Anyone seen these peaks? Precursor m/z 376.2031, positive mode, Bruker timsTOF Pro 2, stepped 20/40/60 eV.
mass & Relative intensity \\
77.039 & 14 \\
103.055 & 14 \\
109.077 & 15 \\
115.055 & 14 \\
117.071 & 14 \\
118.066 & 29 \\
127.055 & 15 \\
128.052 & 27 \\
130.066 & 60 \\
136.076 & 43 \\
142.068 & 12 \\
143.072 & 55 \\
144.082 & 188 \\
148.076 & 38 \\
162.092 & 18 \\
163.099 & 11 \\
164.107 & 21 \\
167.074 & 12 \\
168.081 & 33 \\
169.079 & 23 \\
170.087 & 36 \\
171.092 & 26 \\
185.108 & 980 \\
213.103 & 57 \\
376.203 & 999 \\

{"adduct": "[M+H]+", "neutral_mass": "375.1947", "precursor_ion": "C23H26N3O2+", "fragments": "213.103 C13H13N2O+, 185.108 C12H13N2+, 168.081 C12H10N+, 148.076 C9H10NO+, 144.082 C10H10N+, 143.072 C10H9N+, 136.076 C8H10NO+, 130.066 C9H8N+", "formula": "C23H25N3O2", "rdbe": "13", "groups": "amide, methoxy, benzene ring, pyrazole", "smiles": "COc1ccc2c(c1)CCCN2C(=O)Cc1c(C)nn(-c2ccccc2)c1C", "name": "2-(3,5-dimethyl-1-phenyl-1H-pyrazol-4-yl)-1-(6-methoxy-1,2,3,4-tetrahydroquinolin-1-yl)ethan-1-one"}
